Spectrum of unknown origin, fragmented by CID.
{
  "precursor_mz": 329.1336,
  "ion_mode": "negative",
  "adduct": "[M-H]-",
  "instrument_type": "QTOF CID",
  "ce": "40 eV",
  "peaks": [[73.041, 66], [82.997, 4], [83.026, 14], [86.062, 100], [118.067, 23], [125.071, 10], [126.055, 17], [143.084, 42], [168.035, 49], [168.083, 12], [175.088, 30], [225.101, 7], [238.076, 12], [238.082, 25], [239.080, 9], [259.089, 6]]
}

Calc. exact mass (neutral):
330.1402
Exercise: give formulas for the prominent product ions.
175.088 C10H11N2O-; 168.035 C7H8N2OS-; 143.084 C6H11N2O2-; 86.062 C4H8NO-; 73.041 C2H5N2O-
Ion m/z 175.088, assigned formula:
C10H11N2O-
Proposed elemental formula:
C18H22N2O2S
Detected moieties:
amide, benzene ring, thiophene
Predicted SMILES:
C(Cc1ccccc1)(NC(=O)CNC(=O)CCC)c1cccs1
